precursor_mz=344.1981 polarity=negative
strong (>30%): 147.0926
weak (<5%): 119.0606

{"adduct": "[M+HCOO]-", "neutral_mass": "299.1998", "candidate_formulas": "C18H25N3O (+0.5 ppm), C16H30NO2P (-5.1 ppm), C11H22FN9 (+5.6 ppm); 10 CHNOPSFCl formulas within 10 ppm", "formula": "C18H25N3O", "smiles": "C1CCc2cc(NC(=O)N3CC4CCCCC43C)cnc2C1", "instrument": "Bruker timsTOF Pro 2", "collision_energy": "40 eV", "ccs": "194.6"}
